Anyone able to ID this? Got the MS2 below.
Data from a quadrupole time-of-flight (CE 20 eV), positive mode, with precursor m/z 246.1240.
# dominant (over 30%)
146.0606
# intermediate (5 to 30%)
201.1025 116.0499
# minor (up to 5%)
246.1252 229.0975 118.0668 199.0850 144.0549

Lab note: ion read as [M+H]+, so M = 246.1240 - 1.0073 = 245.1167 Da.
Of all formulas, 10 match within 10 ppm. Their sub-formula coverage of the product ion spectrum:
C13H15N3O2 +1.2 ppm, 100%
C8H16ClN7 +4.7 ppm, 77%
C8H15F4N3O +6.5 ppm, 91%
best_formula=C13H15N3O2 ppm_error=+1.2 rdbe=8
Fragment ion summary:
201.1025 C12H13N2O+, loss of formamide (or NH3 + CO) (CH3NO)
146.0606 C9H8NO+, loss of C4H8N2O
116.0499 C8H6N+, loss of C5H10N2O2
Annotation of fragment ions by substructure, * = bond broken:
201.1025 *C1(NCc2ccc(C#N)cc2OC)CC1
146.0606 *Cc1ccc(C#N)cc1OC
116.0499 *Cc1ccc(C#N)cc1*
Answer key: 1-{[(4-cyano-2-methoxyphenyl)methyl]amino}cyclopropane-1-carboxamide (C13H15N3O2); SMILES c1(CNC2(C(N)=O)CC2)ccc(C#N)cc1OC
